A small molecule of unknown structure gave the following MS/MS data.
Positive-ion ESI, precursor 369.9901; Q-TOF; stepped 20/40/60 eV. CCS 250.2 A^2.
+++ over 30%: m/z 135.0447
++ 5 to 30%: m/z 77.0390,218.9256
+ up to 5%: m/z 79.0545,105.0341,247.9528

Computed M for [M+H]+: 369.9901 - 1.0073 = 368.9828
The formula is C15H10BrF2NO3 (+4.4 ppm, RDBE 10).
Taking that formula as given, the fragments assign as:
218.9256 C7H2BrF2O+, loss of C8H9NO2
77.0390 C6H5+, loss of C9H6BrF2NO3; phenyl
Annotated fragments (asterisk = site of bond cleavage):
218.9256 *C(=O)c1c(F)cc(Br)cc1F
The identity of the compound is O=C(NCc1ccc2c(c1)OCO2)c1c(F)cc(Br)cc1F, formula C15H10BrF2NO3.
